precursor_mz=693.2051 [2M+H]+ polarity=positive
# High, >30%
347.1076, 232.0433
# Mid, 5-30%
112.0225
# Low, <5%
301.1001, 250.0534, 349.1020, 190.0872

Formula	C17H18N2O4S
Name	(2R)-1-{3-[(2-methyl-1,3-thiazol-4-yl)methoxy]benzoyl}pyrrolidine-2-carboxylic acid
Smiles	Cc1nc(COc2cccc(C(=O)N3CCCC3C(=O)O)c2)cs1
Instrument	Bruker timsTOF Pro 2
Collision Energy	40 eV
Ccs	256.7
